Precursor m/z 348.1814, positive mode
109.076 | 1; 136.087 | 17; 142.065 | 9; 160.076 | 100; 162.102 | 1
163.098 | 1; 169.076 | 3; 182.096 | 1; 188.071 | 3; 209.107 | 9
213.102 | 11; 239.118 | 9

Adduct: [M+H]+
Candidate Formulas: C20H21N5O (-1.4 ppm), C15H21F4N5 (+2.3 ppm), C19H25NO5 (+2.5 ppm); 20 CHNOPSFCl formulas within 5 ppm
Formula: C20H21N5O
Fragments: 239.118 C15H15N2O+, 213.102 C13H13N2O+, 136.087 C7H10N3+
Smiles: Cc1ccc2nc(C(=O)N3CCN(c4ccnc(C)n4)CC3)ccc2c1
Name: 6-methyl-2-[4-(2-methylpyrimidin-4-yl)piperazine-1-carbonyl]quinoline
Instrument: Orbitrap ID-X
Collision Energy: 45% (normalized)
